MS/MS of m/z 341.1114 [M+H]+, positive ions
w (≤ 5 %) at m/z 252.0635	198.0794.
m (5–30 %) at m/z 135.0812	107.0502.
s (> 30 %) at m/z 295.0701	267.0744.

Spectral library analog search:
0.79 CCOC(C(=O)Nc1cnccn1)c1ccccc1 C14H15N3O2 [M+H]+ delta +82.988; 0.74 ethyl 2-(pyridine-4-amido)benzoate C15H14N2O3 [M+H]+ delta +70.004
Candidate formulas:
C16H15F3N2O3 (+1.9 ppm), C11H19ClF2N6S (-2.1 ppm), C24H14F2 (-6.6 ppm), C19H20N2S2 (-7.8 ppm), C19H12N6O (-9.2 ppm); 87 CHNOPSFCl formulas within 10 ppm
Which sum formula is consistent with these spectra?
C16H15F3N2O3
Which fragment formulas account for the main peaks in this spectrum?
295.0701 C14H10F3N2O2+; 267.0744 C13H10F3N2O+
Which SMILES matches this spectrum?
CCOC(C(=O)Nc1cc(C(F)(F)F)c[nH]c1=O)c1ccccc1
MS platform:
Bruker timsTOF Pro 2
Which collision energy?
20 eV
Collision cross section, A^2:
177.4
